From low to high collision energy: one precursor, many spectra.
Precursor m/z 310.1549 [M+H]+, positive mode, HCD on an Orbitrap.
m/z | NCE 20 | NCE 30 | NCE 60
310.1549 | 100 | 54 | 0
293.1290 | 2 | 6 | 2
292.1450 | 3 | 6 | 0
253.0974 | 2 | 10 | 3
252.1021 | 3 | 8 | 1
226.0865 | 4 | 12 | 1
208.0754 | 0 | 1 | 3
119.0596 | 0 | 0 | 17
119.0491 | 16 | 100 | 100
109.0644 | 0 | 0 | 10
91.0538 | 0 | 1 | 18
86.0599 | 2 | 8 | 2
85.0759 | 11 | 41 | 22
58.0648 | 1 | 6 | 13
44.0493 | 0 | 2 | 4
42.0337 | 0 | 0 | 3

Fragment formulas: 226.0865 C14H12NO2+; 119.0596 C7H7N2+; 91.0538 C7H7+; 85.0759 C4H9N2+; 58.0648 C3H8N+
Formula: C18H19N3O2
Give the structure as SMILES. c1(C)ccc(-c2cc(N3CCN(C)CC3)c(C#N)c(=O)o2)cc1
